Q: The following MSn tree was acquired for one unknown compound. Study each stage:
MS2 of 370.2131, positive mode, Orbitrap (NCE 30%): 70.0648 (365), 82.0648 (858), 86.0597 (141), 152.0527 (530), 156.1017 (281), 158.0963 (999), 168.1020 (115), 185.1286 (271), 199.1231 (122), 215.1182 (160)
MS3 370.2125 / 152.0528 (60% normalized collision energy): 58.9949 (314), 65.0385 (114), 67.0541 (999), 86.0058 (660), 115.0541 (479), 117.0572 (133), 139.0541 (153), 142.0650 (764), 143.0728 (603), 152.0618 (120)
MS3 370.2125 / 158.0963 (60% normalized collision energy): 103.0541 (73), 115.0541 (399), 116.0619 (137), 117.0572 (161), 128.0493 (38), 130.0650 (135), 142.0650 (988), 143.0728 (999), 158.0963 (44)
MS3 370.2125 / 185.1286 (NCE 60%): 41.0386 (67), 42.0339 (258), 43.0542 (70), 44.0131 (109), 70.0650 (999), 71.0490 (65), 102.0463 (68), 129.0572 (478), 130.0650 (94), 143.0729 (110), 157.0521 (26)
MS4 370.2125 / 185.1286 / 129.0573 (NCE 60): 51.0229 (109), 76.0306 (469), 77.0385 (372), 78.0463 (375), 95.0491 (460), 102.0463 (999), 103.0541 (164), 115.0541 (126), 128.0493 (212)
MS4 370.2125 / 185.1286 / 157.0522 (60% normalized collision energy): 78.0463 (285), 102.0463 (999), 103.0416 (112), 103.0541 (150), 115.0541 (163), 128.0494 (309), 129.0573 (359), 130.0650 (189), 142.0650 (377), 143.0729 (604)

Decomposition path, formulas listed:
C21H28N3O3+, minus C10H16N2O3 gives C11H12N+
C21H28N3O3+, minus C12H11NO gives C9H17N2O2+, minus H10NO2 gives C9H7N+
Which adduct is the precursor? [M+H]+. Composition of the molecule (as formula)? C21H27N3O3. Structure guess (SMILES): CCc1cccc2c(CC(=O)N3CCC4(CC3)NC(=O)C(CC)O4)c[nH]c12.
